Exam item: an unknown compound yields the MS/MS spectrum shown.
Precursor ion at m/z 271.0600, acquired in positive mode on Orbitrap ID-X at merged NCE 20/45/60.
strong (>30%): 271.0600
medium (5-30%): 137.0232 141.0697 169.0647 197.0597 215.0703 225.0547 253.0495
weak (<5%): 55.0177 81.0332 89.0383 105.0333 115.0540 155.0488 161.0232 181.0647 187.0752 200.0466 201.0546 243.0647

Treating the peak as [M+H]+ leaves a neutral of 271.0600 - 1.0073 = 270.0527 Da.
Only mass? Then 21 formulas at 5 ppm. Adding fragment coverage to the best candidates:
C15H10O5 -0.4 ppm, 100%
C13H12F2O2S +0.4 ppm, 87%
C7H12ClFN4O4 -1.4 ppm, 75%
C8H10N6O3S -2.9 ppm, 46%
C9H11N4O4P +3.5 ppm, 62%
Formula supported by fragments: C15H10O5, -0.4 ppm, RDBE 11.
Diagnostic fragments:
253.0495 C15H9O4+, loss of water (H2O)
225.0547 C14H9O3+, loss of CH2O2
NP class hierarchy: Shikimates and Phenylpropanoids > Isoflavonoids
Natural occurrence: Streptomyces avermitilis, Dalbergia odorifera, Streptomyces cavourensis, among others
Answer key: 3',4',7-Trihydroxyisoflavone (C15H10O5); SMILES Oc1ccc(-c2coc3cc(O)ccc3c2=O)cc1O
